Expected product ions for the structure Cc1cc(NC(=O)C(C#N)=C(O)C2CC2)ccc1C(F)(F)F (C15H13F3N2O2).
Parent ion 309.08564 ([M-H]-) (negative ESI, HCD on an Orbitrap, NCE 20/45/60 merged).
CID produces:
(309.08432,85)(C15H12F3N2O2-)  (174.05282,11)(C8H7F3N-)
(154.04681,12)(C8H6F2N-)  (134.04072,43)(C8H5FN-)
(108.04502,100)(C6H6NO-)  (67.01851,4)
(65.99803,13)(C3NO-)
